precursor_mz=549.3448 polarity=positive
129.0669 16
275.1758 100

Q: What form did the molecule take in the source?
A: [2M+H]+
Q: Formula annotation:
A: C16H22N2O2
Q: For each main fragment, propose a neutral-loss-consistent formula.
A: 275.1758 C16H23N2O2+; 129.0669 C5H9N2O2+
Q: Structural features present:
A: amide; lactam; benzene ring
Q: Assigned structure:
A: Cc1ccccc1CC(C)(C)NC(=O)C1CCC(=O)N1
Q: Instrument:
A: Bruker timsTOF Pro 2
Q: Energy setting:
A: 20 eV
Q: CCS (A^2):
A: 228.2
